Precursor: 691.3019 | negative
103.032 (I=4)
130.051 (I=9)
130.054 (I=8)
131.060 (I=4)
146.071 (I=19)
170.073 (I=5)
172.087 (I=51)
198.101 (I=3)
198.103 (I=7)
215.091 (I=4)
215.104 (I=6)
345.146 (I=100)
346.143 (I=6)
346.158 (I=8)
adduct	[2M-H]-
formula	C19H18N6O
precursor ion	C38H35N12O2-
rdbe	14
groups	amide, tertiary amine, nitrile, benzene ring, pyridine, piperazine, imidazole
smiles	c1ccc2nc(CN3CCN(C(=O)c4ccc(C#N)cn4)CC3)[nH]c2c1
instrument	Bruker timsTOF Pro 2
collision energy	60 eV
ccs	255.0
